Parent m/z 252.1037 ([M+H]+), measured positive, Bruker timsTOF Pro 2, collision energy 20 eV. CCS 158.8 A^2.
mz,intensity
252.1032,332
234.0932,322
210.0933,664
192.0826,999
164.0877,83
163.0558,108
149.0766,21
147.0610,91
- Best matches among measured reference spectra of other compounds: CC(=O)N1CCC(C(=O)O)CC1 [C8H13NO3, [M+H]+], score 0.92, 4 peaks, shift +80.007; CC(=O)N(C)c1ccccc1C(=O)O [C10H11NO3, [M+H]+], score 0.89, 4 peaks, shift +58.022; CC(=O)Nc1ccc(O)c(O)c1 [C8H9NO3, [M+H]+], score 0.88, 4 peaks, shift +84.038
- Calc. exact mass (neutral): 251.0958
- Provide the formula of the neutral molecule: C13H14FNO3
- Which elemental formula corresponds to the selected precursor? C13H15FNO3+
- Note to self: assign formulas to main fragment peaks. 234.0932 C13H13FNO2+, 210.0933 C11H13FNO2+, 192.0826 C11H11FNO+, 163.0558 C10H8FO+, 147.0610 C10H8F+
- Which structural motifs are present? carboxylic acid, amide, benzene ring, pyrrolidine, aryl fluoride
- What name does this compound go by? rac-(3R,4S)-1-acetyl-4-(3-fluorophenyl)pyrrolidine-3-carboxylic acid
- Write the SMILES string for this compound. C1C(c2cccc(F)c2)C(C(=O)O)CN1C(C)=O
